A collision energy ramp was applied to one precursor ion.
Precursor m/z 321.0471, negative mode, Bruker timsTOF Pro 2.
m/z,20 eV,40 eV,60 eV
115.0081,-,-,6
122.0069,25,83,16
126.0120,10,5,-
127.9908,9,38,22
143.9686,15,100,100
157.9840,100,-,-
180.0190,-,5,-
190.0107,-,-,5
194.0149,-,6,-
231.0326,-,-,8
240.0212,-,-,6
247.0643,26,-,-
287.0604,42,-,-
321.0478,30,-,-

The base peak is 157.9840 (C6H5ClNS-) when the collision energy is low and 143.9686 (C5H3ClNS-) when it is high.
{"adduct": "[M-H]-", "fragments": "157.9840 C6H5ClNS-; 143.9686 C5H3ClNS-; 122.0069 C6H4NS-", "formula": "C15H15ClN2O2S", "smiles": "COc1cccc(CNC(=O)CSc2ccc(Cl)cn2)c1"}
